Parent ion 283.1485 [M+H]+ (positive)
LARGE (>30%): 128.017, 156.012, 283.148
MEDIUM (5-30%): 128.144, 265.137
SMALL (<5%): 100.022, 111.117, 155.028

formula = C14H22N2O2S
neutral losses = H2O (water) to 265.137
smiles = O=C(CSCc1ccon1)NCCC1CCCCC1
instrument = Bruker timsTOF Pro 2
collision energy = 20 eV
